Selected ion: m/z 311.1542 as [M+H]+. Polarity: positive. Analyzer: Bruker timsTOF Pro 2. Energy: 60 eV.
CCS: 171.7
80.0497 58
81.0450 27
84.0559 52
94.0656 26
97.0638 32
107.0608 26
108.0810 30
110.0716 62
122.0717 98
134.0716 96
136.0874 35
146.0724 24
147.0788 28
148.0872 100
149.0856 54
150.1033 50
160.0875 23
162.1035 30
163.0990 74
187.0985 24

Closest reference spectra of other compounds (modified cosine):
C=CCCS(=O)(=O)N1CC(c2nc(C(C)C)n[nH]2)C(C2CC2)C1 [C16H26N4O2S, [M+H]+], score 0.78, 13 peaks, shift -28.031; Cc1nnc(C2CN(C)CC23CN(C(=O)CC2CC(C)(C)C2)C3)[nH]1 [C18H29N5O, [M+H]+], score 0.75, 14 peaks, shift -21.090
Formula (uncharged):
C14H22N4O2S
For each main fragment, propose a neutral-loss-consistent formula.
148.0872 C8H10N3+; 134.0716 C7H8N3+; 122.0717 C6H8N3+
Which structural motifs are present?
sulfonamide, pyrrolidine
Connectivity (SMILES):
Cc1n[nH]c(C2CN(S(=O)(=O)C3(C)CC3)CC2C2CC2)n1
Compound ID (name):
5-[(3S,4S)-4-cyclopropyl-1-[(1-methylcyclopropyl)sulfonyl]pyrrolidin-3-yl]-3-methyl-1H-1,2,4-triazole
